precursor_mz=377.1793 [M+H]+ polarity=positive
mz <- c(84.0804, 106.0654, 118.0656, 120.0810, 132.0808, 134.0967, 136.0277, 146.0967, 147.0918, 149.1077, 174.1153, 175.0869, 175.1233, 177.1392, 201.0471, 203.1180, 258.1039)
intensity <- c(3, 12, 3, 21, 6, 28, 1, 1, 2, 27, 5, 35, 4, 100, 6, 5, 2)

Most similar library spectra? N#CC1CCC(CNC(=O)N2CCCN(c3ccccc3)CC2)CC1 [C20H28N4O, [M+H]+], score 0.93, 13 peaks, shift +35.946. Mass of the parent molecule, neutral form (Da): 376.1711. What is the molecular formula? C19H22F2N4O2. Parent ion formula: C19H23F2N4O2+. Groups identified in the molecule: aniline nitrogen, urea, benzene ring, pyridine. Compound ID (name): N-[2-(2,2-difluoroethoxy)pyridin-3-yl]-4-phenyl-1,4-diazepane-1-carboxamide. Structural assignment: O=C(Nc1cccnc1OCC(F)F)N1CCCN(c2ccccc2)CC1. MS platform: Bruker timsTOF Pro 2. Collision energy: 40 eV. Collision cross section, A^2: 182.2.
